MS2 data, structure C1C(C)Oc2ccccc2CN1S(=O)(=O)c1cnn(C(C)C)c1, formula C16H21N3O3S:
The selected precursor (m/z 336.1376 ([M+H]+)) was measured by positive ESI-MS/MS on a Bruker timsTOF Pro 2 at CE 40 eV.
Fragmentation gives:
77.039 = 11 (C6H5+) | 79.054 = 9 (C6H7+) | 107.050 = 100 (C7H7O+) | 119.086 = 12 (C9H11+) | 130.992 = 61 (C3H3N2O2S+) | 146.096 = 4 (C10H12N+) | 147.081 = 13 (C10H11O+) | 148.079 = 4 | 162.092 = 12 (C10H12NO+) | 173.038 = 12 | 188.049 = 25 | 226.052 = 4 (C10H12NO3S+)
Ion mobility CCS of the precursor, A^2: 171.5
